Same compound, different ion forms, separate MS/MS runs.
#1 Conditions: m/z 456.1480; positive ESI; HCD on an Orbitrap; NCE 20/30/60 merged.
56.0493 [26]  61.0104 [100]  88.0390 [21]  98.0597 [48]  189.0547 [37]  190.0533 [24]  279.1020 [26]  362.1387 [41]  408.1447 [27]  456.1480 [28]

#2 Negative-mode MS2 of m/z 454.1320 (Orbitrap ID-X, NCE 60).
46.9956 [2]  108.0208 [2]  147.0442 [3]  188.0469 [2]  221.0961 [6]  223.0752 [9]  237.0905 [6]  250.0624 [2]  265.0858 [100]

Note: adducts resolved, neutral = 455.1407 from 456.1480 as [M+H]+; 455.1393 from 454.1320 as [M-H]-.
FORMULA	C24H25NO6S
FRAGMENTS	from the [M-H]- precursor, 265.0858 C17H13O3-, 237.0905 C16H13O2-, 223.0752 C15H11O2-, 221.0961 C16H13O-, 147.0442 C9H7O2-
SMILES	CSCCC(NC(=O)COc1ccc2c(C)c(Cc3ccccc3)c(=O)oc2c1)C(=O)O
NAME	EiM07-17099
